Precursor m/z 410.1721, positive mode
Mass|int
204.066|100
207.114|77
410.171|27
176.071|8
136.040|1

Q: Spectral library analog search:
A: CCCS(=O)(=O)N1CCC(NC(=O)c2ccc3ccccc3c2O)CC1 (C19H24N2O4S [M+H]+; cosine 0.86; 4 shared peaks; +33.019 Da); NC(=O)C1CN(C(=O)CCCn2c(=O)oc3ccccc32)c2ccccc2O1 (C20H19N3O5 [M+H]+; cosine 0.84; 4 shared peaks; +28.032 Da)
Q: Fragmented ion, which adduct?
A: [M+H]+
Q: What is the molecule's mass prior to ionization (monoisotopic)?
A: 409.1638
Q: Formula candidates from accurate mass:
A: C22H23N3O5 (+2.6 ppm), C19H33Cl2NO2S (+9.6 ppm), C25H25ClFNO (+9.7 ppm); 130 CHNOPSFCl formulas within 10 ppm
Q: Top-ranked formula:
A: C22H23N3O5
Q: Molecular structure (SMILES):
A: CN(C)C(=O)C1CN(C(=O)CCCn2c(=O)oc3ccccc32)c2ccccc2O1
Q: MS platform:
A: Bruker timsTOF Pro 2
Q: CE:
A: 20 eV
Q: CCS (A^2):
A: 187.6
